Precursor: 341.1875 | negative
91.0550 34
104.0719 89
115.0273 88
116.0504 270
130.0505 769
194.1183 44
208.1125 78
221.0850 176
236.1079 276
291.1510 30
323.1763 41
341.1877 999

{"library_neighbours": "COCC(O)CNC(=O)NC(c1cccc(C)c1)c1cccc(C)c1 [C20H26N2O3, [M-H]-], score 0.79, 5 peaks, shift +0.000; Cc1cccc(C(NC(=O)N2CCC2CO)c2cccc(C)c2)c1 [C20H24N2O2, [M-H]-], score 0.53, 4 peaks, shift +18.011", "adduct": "[M-H]-", "neutral_mass": "342.1943", "candidate_formulas": "C20H26N2O3 (+1.3 ppm), C18H28F2N2S (+1.9 ppm), C17H27FN2O4 (-2.1 ppm), C13H23FN8O2 (+5.8 ppm), C18H25F3N2O (+8.4 ppm); 38 CHNOPSFCl formulas within 10 ppm", "formula": "C20H26N2O3", "smiles": "COCC(O)CNC(=O)NC(c1ccccc1C)c1ccccc1C", "instrument": "Bruker timsTOF Pro 2", "collision_energy": "20/40/60 eV combined", "ccs": "186.9"}
